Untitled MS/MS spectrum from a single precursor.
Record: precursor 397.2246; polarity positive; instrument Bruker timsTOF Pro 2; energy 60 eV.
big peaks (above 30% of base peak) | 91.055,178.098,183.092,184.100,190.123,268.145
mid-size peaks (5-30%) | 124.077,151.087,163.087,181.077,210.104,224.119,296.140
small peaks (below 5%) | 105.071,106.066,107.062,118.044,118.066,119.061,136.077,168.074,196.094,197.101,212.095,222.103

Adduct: [M+H]+
Formula: C22H28N4O3
Smiles: O=C(Nc1ccc(N2CCOCC2)cn1)C(c1ccccc1)N1CCC(O)CC1
